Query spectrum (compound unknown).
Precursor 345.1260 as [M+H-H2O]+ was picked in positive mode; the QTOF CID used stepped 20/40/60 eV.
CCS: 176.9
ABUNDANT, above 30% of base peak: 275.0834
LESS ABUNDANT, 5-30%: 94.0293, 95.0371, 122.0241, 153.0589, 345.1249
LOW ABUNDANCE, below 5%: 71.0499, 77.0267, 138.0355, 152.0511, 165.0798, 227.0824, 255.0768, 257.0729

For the [M+H-H2O]+ case the neutral comes to 345.1260 + 17.0033 = 362.1293 Da.
10 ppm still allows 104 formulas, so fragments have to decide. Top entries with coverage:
C15H20F2N2O6 +1.0 ppm, 99%
C18H22N2O4S -2.0 ppm, 100%
C11H19FN8O3S +2.2 ppm, 100%
C16H16F2N6O2 -2.7 ppm, 99%
Coverage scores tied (C18H22N2O4S, C11H19FN8O3S); formula set to C18H22N2O4S (-2.0 ppm, RDBE 9).
So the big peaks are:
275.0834 C14H15N2O2S+, loss of C4H6O
95.0371 C5H5NO+, loss of C13H16NO2S
94.0293 C5H4NO+, loss of C13H17NO2S
Structure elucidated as COc1cc2c(cc1OC)C(CC(=O)O)N(Cc1csc(C)n1)CC2; its formula is C18H22N2O4S.
